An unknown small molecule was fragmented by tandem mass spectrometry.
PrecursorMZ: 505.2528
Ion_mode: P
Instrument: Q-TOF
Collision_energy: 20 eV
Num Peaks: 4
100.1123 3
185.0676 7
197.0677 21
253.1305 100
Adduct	[2M+H]+
Formula	C11H16N4O3
Groups	amide, pyrimidine
Smiles	CC1(C)CC1N(C)C(=O)c1[nH]c(=O)[nH]c(=O)c1N
